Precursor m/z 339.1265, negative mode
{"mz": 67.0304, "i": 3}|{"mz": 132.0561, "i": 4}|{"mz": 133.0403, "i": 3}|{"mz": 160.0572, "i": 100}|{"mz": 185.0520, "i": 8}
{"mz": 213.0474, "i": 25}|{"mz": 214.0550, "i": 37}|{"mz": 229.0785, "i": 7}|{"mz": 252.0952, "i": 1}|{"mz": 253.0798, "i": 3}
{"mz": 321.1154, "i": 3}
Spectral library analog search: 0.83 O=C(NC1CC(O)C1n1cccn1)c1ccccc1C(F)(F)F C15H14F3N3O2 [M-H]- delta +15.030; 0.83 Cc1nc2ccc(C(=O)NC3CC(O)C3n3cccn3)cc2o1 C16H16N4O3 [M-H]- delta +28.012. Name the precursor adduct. [M-H]-. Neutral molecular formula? C18H17FN4O2. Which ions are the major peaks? 321.1154 C18H14FN4O-, 229.0785 C13H10FN2O-, 214.0550 C12H7FN2O-, 213.0474 C12H6FN2O-, 185.0520 C11H6FN2-, 160.0572 C10H7FN-, 132.0561 C7H6N3-, 67.0304 C3H3N2-. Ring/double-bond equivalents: 12. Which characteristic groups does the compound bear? amide, alcohol, benzene ring, pyridine, pyrazole, aryl fluoride. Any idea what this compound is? 7-fluoro-N-[(1S,2R,3R)-3-hydroxy-2-(1H-pyrazol-1-yl)cyclobutyl]-2-methylquinoline-3-carboxamide. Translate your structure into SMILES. C1C(O)C(n2cccn2)C1NC(=O)c1cc2ccc(F)cc2nc1C. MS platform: Bruker timsTOF Pro 2. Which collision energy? 40 eV. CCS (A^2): 179.4.
